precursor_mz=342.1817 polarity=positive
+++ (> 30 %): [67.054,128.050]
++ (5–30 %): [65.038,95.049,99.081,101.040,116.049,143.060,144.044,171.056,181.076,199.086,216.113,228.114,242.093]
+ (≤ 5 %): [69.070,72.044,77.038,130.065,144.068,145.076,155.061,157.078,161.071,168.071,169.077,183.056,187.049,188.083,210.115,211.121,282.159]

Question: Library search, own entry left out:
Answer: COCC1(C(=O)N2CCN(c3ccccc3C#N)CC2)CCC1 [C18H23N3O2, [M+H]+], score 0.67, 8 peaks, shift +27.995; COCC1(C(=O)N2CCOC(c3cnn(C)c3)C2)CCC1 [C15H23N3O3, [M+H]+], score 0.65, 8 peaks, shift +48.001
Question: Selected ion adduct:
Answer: [M+H]+
Question: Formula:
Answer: C19H23N3O3
Question: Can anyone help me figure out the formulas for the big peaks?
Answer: 171.056 C10H7N2O+; 128.050 C9H6N+; 99.081 C6H11O+; 67.054 C5H7+; 65.038 C5H5+
Question: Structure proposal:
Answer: CCNC(=O)c1cc(NC(=O)C2(COC)CCC2)nc2ccccc12
Question: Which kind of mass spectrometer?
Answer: Bruker timsTOF Pro 2
Question: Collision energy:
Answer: 60 eV
Question: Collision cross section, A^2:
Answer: 187.6
